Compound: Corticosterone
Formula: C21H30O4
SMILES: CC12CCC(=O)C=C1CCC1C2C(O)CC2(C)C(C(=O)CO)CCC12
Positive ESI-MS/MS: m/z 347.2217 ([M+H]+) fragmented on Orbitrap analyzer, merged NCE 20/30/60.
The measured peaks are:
347.223 100
121.065 89 C8H9O+
105.070 68 C8H9+
97.065 55 C6H9O+
329.210 51 C21H29O3+
93.070 45 C7H9+
123.080 45 C8H11O+
91.054 42 C7H7+
145.101 41 C11H13+
107.086 41 C8H11+
